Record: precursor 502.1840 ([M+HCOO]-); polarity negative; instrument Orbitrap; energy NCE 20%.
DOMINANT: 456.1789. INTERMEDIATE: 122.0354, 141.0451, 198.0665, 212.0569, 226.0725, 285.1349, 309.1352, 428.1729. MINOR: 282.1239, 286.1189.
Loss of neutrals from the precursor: CH2O2 (formic acid from the adduct) to 456.1789. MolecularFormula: C24H23N7O3. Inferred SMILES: O=C(Cn1cnc2c(nnn2-c2ccccc2)c1=O)NCc1ccccc1CN1CCCC1=O.
